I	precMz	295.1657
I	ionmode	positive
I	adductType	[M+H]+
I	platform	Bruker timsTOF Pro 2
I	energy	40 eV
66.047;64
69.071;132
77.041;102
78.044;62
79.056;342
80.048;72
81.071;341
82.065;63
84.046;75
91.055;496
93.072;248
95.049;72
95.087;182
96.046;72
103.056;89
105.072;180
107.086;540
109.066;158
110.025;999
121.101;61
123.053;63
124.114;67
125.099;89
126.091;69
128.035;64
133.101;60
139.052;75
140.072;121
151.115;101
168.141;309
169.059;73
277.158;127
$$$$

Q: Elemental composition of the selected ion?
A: C15H23N2O4+
Q: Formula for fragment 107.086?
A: C8H11+
Q: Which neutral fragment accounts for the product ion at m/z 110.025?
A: C10H19NO2
Q: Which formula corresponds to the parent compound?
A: C15H22N2O4
Q: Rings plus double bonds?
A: 6
Q: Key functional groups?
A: amide, alcohol, piperidine
Q: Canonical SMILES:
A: Cc1conc1C(=O)N1CC2(CCOCC2)CCC1CO
